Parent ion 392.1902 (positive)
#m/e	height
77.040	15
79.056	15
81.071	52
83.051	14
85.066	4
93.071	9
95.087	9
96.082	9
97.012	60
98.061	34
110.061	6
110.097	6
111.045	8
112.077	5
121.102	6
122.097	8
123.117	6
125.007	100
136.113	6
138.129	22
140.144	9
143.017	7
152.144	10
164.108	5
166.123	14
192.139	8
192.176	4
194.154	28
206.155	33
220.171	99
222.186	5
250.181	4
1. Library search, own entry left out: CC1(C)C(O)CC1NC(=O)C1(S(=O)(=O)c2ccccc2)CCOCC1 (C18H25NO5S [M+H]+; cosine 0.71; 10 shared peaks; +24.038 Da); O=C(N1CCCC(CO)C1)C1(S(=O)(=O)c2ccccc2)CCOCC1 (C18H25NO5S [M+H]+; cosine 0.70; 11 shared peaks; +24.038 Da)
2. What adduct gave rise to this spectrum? [M+H]+
3. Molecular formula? C21H29NO4S
4. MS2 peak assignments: 220.171 C14H22NO+; 206.155 C13H20NO+; 194.154 C12H20NO+; 138.129 C9H16N+; 125.007 C6H5OS+; 98.061 C5H8NO+; 97.012 C5H5S+; 81.071 C6H9+
5. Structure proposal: O=C(N1CCCC2(CCCC2)C1)C1(S(=O)(=O)c2ccccc2)CCOCC1
6. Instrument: Bruker timsTOF Pro 2
7. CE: 60 eV
8. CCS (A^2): 187.0
